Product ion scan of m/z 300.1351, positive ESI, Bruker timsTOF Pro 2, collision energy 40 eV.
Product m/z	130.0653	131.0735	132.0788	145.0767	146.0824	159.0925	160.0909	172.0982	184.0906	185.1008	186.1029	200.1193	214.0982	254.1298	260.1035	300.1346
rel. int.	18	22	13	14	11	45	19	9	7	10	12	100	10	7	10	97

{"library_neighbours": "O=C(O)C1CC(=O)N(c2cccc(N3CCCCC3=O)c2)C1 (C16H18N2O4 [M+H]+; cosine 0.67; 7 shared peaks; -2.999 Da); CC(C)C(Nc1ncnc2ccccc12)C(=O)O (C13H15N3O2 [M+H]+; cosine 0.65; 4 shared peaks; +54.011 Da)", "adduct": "[M+H]+", "candidate_formulas": "C16H17N3O3 (+2.8 ppm), C12H23ClFNO4 (-7.2 ppm), C11H23F2N3S2 (-7.8 ppm); 30 CHNOPSFCl formulas within 10 ppm", "formula": "C16H17N3O3", "precursor_ion": "C16H18N3O3+", "fragments": "254.1298 C15H16N3O+; 214.0982 C12H12N3O+; 200.1193 C12H14N3+; 186.1029 C11H12N3+; 159.0925 C10H11N2+; 131.0735 C9H9N+; 130.0653 C9H8N+", "groups": "carboxylic acid, lactam, benzene ring, pyrazole", "smiles": "c1(-n2nc(C)cc2C)cccc(N2CC(C(=O)O)CC2=O)c1"}
